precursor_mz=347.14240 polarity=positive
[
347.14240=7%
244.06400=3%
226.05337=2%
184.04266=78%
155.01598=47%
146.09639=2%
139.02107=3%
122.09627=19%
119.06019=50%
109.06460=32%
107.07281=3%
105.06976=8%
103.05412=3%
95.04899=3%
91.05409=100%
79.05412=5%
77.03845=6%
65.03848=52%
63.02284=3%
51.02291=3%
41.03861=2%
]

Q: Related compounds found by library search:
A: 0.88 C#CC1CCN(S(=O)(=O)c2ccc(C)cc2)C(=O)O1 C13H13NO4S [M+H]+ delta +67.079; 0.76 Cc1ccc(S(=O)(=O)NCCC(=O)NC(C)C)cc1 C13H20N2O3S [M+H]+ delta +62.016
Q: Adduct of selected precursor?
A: [M+H]+
Q: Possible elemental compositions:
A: C18H22N2O3S (0.0 ppm), C11H28ClN4O2PS (-2.3 ppm), C13H22F4N2O2S (+3.8 ppm), C20H23ClO3 (+4.5 ppm); 41 CHNOPSFCl formulas within 5 ppm
Q: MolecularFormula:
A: C18H22N2O3S
Q: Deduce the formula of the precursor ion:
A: C18H23N2O3S+
Q: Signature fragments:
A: 77.03845 = phenyl
Q: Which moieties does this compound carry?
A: amide, sulfonamide, benzene ring
Q: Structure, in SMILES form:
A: c1cc(C)c(NC(=O)CCNS(=O)(=O)c2ccc(C)cc2)c(C)c1
Q: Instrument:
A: Orbitrap ID-X, MSn scans merged into one pseudo-MS2
Q: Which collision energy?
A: merged NCE 20/30/40/60
